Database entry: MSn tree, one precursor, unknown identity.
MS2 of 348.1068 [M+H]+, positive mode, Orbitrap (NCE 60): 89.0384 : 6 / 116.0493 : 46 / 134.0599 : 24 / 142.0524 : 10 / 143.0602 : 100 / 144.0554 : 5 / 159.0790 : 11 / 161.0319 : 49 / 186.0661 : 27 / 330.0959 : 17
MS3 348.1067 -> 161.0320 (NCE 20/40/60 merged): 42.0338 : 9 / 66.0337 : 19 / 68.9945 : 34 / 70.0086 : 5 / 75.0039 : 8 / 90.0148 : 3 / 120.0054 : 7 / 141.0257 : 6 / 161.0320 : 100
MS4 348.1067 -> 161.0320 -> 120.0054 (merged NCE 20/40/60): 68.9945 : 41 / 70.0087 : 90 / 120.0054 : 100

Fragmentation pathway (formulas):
C16H13F3N5O+ -(C10H9N3O)-> C6H4F3N2+ -(C2H3N)-> C4HF3N+
formula: C16H12F3N5O
smiles: Cc1nc(C(=O)Nc2cccc(-c3ccn[nH]3)c2)cc(C(F)(F)F)n1
